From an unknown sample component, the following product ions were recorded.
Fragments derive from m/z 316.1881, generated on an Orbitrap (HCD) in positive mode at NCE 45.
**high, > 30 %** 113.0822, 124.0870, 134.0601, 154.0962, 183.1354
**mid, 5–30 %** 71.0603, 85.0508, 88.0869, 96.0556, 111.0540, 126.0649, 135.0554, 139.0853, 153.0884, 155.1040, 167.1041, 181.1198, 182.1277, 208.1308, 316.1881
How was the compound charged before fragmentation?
[M+H]+
Give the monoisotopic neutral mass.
315.1808
Elemental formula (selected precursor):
C15H22N7O+
Which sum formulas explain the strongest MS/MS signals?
183.1354 C7H15N6+; 181.1198 C7H13N6+; 167.1041 C6H11N6+; 155.1040 C5H11N6+; 154.0962 C5H10N6+; 153.0884 C5H9N6+; 139.0853 C5H9N5+; 134.0601 C8H8NO+
Label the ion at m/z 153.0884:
C5H9N6+
Neutral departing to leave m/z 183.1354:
C8H7NO
Q: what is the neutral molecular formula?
C15H21N7O
Ring/double-bond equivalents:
9
Which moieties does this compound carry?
methoxy, aniline nitrogen, benzene ring
Proposed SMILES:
CCNc1nc(NCC)nc(NN=Cc2ccc(OC)cc2)n1
